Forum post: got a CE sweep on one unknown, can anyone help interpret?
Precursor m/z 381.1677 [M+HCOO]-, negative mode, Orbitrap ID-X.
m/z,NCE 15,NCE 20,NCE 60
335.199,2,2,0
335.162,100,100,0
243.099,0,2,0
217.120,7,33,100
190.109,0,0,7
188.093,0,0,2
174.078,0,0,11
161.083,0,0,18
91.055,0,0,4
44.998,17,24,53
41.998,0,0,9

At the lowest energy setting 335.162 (C18H19N6O-) is the base peak; at the highest, 217.120 (C10H13N6-) is.
- Which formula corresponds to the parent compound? C18H20N6O
- Putative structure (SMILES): Cc1nc(NCCNC(=O)Cc2ccccc2)cc(-n2cccn2)n1
